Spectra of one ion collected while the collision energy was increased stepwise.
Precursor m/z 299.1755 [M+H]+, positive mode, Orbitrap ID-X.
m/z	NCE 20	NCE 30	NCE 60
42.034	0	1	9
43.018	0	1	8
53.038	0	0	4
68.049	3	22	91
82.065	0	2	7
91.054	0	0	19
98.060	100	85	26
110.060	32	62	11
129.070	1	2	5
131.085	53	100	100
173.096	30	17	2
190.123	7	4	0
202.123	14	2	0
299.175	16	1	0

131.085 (C10H11+) becomes the base peak at high energy, while 98.060 (C5H8NO+) holds that role at low energy.
Assign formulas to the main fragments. 202.123 C13H16NO+; 173.096 C12H13O+; 131.085 C10H11+; 110.060 C6H8NO+; 98.060 C5H8NO+; 91.054 C7H7+; 68.049 C4H6N+
Proposed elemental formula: C18H22N2O2
Q: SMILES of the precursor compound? Cc1noc(C)c1CNC(=O)CC1CCCc2ccccc21
